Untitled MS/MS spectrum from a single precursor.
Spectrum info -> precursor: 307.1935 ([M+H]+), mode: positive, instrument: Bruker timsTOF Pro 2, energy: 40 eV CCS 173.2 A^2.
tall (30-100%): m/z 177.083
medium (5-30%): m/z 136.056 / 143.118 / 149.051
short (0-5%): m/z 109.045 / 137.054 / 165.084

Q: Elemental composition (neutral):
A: C16H23FN4O
Q: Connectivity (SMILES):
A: CCNC(=O)CN(CC)Cc1nc2cc(F)ccc2n1CC
